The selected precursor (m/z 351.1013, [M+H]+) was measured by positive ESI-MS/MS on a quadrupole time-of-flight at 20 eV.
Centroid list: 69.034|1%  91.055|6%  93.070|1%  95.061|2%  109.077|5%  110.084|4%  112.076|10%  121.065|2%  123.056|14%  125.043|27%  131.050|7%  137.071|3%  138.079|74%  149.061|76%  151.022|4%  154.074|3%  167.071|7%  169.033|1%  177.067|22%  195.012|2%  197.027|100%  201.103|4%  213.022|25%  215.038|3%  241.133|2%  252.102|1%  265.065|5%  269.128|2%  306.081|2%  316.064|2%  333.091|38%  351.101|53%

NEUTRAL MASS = 350.0936
PRECURSOR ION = C16H19N2O5S+
FRAGMENTS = 197.027 C9H9O3S+; 149.061 C9H9O2+; 138.079 C7H10N2O+
FORMULA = C16H18N2O5S
RDBE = 9
GROUPS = carboxylic acid; aniline nitrogen; sulfonamide; benzene ring
SMILES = Cc1cc(C)c(S(=O)(=O)Nc2c(C)noc2C2CC2)cc1C(=O)O
NAME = 5-[(5-cyclopropyl-3-methyl-1,2-oxazol-4-yl)sulfamoyl]-2,4-dimethylbenzoic acid
